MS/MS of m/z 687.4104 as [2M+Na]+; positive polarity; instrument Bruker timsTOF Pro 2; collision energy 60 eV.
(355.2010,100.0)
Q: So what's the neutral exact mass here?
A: 332.2100
Q: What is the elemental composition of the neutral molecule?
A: C19H28N2O3
Q: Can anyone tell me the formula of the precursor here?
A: C38H56N4NaO6+
